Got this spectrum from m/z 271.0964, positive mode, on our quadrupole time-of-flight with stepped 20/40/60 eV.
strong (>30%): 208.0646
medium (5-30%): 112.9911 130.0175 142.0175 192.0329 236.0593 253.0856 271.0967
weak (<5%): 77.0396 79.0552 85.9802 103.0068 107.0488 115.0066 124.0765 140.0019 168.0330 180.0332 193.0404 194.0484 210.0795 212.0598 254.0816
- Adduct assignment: [M+H]+
- Neutral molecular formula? C11H15ClN4O2
- Which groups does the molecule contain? amide; alcohol; aniline nitrogen; piperidine; pyrimidine; aryl chloride
- Output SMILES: NC(=O)CC1(O)CCCN(c2ncc(Cl)cn2)C1
